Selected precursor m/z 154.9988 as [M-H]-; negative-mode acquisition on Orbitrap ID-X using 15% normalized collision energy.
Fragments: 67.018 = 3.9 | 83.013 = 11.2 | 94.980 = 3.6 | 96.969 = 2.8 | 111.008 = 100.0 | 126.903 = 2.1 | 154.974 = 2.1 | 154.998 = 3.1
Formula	C6H4O5
Smiles	O=C(O)c1ccc(C(=O)O)o1
Name	2,5-Furandicarboxylic acid
